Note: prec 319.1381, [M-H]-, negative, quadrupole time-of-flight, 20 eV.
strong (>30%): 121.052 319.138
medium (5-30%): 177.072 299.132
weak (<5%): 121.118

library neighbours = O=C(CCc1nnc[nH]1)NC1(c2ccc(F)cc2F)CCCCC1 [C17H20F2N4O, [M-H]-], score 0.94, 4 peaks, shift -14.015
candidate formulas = C16H18F2N4O (+1.6 ppm), C18H24O3S (+2.4 ppm), C13H25ClN4OS (+5.0 ppm), C12H25N4O2PS (+5.6 ppm), C12H24ClF3N2O2 (-7.7 ppm); 37 CHNOPSFCl formulas within 10 ppm
formula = C16H18F2N4O
fragments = 299.132 C16H16FN4O-, 121.052 C5H5N4-
rdbe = 9
smiles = Fc1cc(F)ccc1C1(NC(=O)CCc2nnc[nH]2)CCCC1
